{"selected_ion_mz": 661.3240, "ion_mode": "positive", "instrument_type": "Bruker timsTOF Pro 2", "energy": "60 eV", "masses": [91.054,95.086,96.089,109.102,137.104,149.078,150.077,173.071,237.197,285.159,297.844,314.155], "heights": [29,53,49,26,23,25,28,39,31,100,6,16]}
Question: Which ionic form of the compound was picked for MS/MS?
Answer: [2M+H]+
Question: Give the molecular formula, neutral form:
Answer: C18H22N2O4
Question: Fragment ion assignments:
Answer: 285.159 C17H21N2O2+; 173.071 C10H9N2O+; 95.086 C7H11+
Question: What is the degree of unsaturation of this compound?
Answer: 9
Question: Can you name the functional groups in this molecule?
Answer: carboxylic acid; amide; methoxy; nitrile; benzene ring
Question: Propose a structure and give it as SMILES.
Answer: COc1ccc(C#N)cc1NC(=O)CC1(C(=O)O)CCCCCC1
Question: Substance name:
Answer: 1-{[(5-cyano-2-methoxyphenyl)carbamoyl]methyl}cycloheptane-1-carboxylic acid
